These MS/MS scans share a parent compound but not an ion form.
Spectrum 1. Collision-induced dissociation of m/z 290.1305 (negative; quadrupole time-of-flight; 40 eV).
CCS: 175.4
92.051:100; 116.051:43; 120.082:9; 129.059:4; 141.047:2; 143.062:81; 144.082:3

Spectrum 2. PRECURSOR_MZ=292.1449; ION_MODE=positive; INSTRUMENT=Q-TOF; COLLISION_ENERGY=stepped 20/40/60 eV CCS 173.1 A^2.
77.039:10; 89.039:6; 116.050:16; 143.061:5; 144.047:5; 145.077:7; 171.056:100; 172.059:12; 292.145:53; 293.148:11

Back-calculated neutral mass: 291.1378 from 290.1305 as [M-H]-; 291.1376 from 292.1449 as [M+H]+.
FORMULA	C18H17N3O
FRAGMENTS	from the [M+H]+ precursor, 171.056 C10H7N2O+, 145.077 C9H9N2+, 116.050 C8H6N+, 89.039 C7H5+, 77.039 C6H5+
SMILES	CCc1ccccc1NC(=O)c1cnn(-c2ccccc2)c1
